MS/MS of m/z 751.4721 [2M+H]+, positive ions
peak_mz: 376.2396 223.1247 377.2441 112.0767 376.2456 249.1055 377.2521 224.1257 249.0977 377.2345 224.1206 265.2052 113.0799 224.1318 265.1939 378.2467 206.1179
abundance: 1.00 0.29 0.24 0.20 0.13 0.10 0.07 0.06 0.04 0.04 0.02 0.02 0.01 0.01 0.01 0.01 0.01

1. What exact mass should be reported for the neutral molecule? 375.2322
2. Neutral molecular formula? C21H30FN3O2
3. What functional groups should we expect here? amide; urea; benzene ring; piperidine; aryl fluoride
4. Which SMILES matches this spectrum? CC1CCC(CNC(=O)N2CCC(C(=O)Nc3cccc(F)c3)CC2)CC1
5. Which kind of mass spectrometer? Bruker timsTOF Pro 2
6. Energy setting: 40 eV
7. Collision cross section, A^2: 281.1
